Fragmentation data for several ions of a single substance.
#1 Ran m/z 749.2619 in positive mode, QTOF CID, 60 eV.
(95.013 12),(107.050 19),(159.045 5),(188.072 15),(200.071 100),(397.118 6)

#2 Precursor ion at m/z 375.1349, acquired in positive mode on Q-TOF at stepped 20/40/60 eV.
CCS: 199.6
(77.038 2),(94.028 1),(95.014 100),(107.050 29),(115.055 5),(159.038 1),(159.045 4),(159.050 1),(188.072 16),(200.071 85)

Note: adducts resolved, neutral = 374.1273 from 749.2619 as [2M+H]+, 374.1276 from 375.1349 as [M+H]+.
{"formula": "C22H18N2O4", "fragments": "from the [2M+H]+ precursor, 200.071 C12H10NO2+; 188.072 C11H10NO2+; 159.045 C10H7O2+; 107.050 C7H7O+; 95.013 C5H3O2+", "smiles": "C1=C(C(=O)NCc2ccc(NC(=O)c3ccco3)cc2)COc2ccccc21"}
